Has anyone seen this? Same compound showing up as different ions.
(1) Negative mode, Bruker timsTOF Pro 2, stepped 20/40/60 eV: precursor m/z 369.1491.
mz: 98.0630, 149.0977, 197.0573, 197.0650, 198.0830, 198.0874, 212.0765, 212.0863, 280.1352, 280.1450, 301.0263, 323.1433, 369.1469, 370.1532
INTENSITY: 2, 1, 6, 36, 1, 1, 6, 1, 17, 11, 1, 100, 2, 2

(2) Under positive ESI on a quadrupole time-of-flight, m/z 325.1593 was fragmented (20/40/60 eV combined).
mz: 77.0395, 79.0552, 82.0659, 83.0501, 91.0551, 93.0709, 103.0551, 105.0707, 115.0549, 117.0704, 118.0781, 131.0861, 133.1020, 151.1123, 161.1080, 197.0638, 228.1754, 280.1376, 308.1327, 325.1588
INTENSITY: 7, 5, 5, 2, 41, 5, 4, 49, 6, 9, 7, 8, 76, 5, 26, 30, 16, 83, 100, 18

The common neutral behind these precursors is 324.1509 from 369.1491 as [M+HCOO]-; 324.1520 from 325.1593 as [M+H]+.
1. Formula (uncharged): C16H24N2O3S
2. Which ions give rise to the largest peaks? from the [M+HCOO]- precursor, 323.1433 C16H23N2O3S-; 280.1352 C15H22NO2S-; 212.0765 C10H14NO2S-; 197.0650 C10H13O2S-
3. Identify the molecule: (3S,4S)-1-(4-tert-butylbenzenesulfonyl)-4-methylpyrrolidine-3-carboxamide
4. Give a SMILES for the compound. CC1CN(S(=O)(=O)c2ccc(C(C)(C)C)cc2)CC1C(N)=O
